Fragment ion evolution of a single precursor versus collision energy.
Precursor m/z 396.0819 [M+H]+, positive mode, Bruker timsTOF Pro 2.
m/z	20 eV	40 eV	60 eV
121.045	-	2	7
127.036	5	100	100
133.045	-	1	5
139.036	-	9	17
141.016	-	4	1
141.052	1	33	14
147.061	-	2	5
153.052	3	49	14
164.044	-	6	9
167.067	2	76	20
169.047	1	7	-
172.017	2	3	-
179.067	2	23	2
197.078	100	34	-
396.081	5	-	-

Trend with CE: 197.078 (C11H11F2O+) dominant early, 127.036 (C7H5F2+) dominant late.
FRAGMENTS: 197.078 C11H11F2O+, 179.067 C11H9F2+, 167.067 C10H9F2+, 153.052 C9H7F2+, 141.052 C8H7F2+, 139.036 C8H5F2+, 127.036 C7H5F2+
FORMULA: C19H16ClF2NO4
SMILES: O=C(Nc1cc2c(cc1Cl)OCO2)C1(c2ccc(F)cc2F)CCOCC1
